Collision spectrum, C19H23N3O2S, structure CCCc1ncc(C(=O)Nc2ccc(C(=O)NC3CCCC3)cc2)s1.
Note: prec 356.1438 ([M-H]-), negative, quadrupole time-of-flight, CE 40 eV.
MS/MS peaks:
118.030=100 [C7H4NO-] / 229.099=47 [C13H13N2O2-] / 126.038=21 [C6H8NS-] / 92.051=3 [C6H6N-]
CCS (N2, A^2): 203.4
